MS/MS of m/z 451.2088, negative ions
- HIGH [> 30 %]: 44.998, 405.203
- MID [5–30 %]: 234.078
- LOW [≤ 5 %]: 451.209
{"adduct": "[M+HCOO]-", "candidate_formulas": "C20H36FO3PS (-0.2 ppm), C16H31ClN6O4 (+2.6 ppm), C22H26N6O2 (-2.8 ppm), C19H35O7P (-3.6 ppm); 46 CHNOPSFCl formulas within 5 ppm", "formula": "C22H26N6O2", "smiles": "CC(C)OCCCNC(=O)CCc1nnc2c3cc(-c4ccccc4)nn3ccn12", "instrument": "Orbitrap ID-X", "collision_energy": "merged NCE 15/20/60"}
